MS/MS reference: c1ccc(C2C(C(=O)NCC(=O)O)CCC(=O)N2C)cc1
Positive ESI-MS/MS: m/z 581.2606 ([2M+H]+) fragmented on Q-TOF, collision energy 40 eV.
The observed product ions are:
m/e	120.0815	185.0602	190.1234	214.0848	216.1022	242.0805	291.1345
Abund	8	45	29	4	67	4	100
annotation	C8H10N+	C12H9O2+	C12H16NO+	C13H12NO2+	C13H14NO2+	C14H12NO3+	C15H19N2O4+
